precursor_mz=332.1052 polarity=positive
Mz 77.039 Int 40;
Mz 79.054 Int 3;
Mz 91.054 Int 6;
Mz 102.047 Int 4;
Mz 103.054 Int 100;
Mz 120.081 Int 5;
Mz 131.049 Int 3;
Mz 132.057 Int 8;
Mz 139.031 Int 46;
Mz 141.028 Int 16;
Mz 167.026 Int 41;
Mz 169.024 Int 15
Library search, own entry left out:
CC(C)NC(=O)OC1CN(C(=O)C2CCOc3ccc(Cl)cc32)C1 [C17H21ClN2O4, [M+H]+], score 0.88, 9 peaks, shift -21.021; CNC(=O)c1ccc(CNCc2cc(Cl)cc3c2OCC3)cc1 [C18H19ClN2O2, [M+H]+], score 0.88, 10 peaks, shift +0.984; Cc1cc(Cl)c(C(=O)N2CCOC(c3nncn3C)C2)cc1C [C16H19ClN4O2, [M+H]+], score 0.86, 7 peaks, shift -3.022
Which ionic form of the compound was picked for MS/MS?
[M+H]+
Calculate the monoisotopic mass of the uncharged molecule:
331.0975
Assigned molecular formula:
C18H18ClNO3
Deduced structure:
O=C(Cc1cc(Cl)cc2c1OCC2)NC(CO)c1ccccc1
Compound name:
2-(5-chloro-2,3-dihydro-1-benzofuran-7-yl)-N-[(1S)-2-hydroxy-1-phenylethyl]acetamide
Instrument:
Bruker timsTOF Pro 2
CE:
60 eV
Collision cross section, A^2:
174.4
